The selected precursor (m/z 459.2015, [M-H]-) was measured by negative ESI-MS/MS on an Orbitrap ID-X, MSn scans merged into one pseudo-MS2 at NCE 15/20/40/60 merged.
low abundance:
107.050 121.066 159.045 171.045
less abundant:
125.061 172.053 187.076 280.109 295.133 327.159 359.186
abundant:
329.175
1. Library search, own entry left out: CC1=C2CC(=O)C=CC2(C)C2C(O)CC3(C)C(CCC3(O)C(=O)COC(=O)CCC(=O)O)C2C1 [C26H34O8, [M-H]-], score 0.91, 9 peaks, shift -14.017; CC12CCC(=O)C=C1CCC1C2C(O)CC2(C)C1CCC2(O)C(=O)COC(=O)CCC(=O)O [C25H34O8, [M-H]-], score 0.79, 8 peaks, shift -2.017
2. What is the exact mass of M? 460.2097
3. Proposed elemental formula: C25H32O8
4. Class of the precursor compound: Steroids and steroid derivatives / Pregnane steroids
5. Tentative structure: CC12C=CC(=O)C=C1CCC1C2C(O)CC2(C)C1CCC2(O)C(=O)COC(=O)CCC(=O)O
6. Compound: Prednisolone hemisuccinate
